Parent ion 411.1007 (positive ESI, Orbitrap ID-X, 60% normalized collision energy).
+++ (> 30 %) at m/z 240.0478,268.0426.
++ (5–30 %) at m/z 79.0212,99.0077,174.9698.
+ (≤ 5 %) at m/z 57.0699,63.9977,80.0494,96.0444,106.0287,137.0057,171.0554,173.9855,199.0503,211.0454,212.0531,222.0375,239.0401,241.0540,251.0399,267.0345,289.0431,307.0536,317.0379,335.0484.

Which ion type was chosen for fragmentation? [M+H]+. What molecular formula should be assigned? C21H18N2O5S. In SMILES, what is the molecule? COCCOC(=O)C1=C(N)Oc2c(c(=O)sc3ccccc23)C1c1cccnc1.
